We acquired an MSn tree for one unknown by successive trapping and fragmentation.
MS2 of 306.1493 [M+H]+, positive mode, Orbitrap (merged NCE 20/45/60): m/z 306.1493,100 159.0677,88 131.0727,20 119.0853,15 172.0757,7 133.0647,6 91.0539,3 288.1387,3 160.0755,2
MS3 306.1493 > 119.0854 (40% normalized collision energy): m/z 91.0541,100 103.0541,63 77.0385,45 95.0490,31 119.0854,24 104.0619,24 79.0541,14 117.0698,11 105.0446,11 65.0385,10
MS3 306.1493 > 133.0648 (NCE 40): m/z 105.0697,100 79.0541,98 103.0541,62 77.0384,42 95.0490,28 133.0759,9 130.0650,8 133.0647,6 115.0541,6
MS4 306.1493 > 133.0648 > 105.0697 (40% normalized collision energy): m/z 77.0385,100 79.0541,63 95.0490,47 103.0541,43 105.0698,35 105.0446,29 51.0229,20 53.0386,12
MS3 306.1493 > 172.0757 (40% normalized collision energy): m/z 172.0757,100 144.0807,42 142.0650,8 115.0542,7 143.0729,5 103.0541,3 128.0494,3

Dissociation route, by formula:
C20H20NO2+ -(C11H9NO2)-> C9H11+
C20H20NO2+ -(C11H11NO)-> C9H9O+ -(CO)-> C8H9+
C20H20NO2+ -(C9H10O)-> C11H10NO+
1. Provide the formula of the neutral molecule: C20H19NO2
2. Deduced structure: Cc1ccc2cccc(OCC(=O)c3ccc(C)c(C)c3)c2n1
